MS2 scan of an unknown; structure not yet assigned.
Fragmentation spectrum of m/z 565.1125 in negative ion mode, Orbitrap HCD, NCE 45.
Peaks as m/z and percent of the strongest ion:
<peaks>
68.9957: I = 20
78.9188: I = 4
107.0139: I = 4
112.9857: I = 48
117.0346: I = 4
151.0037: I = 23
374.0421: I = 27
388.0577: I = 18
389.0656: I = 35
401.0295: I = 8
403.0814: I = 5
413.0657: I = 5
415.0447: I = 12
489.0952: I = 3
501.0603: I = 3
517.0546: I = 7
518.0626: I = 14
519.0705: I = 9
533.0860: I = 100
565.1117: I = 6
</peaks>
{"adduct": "[M-H]-", "formula": "C32H22O10", "class": "Phenylpropanoids and polyketides > Flavonoids > Biflavonoids and polyflavonoids", "groups": "phenol, methoxy, benzene ring", "name": "Ginkgetin", "smiles": "COc1cc(O)c2c(=O)cc(-c3ccc(OC)c(-c4c(O)cc(O)c5c(=O)cc(-c6ccc(O)cc6)oc45)c3)oc2c1"}
